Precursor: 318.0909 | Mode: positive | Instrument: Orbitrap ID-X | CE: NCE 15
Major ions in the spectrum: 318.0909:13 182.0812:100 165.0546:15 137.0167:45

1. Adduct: [M+H]+
2. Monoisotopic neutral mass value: 317.0834
3. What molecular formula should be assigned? C15H15N3O3S
4. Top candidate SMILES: n1cccc(NC(=S)NC(=O)c2c(OC)cccc2OC)c1
